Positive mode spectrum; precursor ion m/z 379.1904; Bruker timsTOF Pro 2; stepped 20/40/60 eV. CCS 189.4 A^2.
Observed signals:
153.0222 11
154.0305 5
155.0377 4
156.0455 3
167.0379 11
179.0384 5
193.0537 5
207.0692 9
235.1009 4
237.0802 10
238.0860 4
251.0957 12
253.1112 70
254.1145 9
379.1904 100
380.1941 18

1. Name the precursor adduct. [M+H]+
2. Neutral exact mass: 378.1823
3. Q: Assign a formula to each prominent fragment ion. 253.1112 C13H18ClN2O+, 251.0957 C13H16ClN2O+, 237.0802 C12H14ClN2O+, 207.0692 C11H12ClN2+, 193.0537 C10H10ClN2+, 179.0384 C9H8ClN2+, 167.0379 C8H8ClN2+, 153.0222 C7H6ClN2+
4. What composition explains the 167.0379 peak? C8H8ClN2+
5. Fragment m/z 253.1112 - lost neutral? C6H10N2O
6. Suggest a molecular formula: C19H27ClN4O2
7. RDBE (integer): 8
8. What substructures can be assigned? alcohol; aniline nitrogen; benzene ring; piperidine; aryl chloride
9. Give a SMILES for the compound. CC(C)Cc1noc(CNc2cc(Cl)ccc2N2CCC(CO)CC2)n1
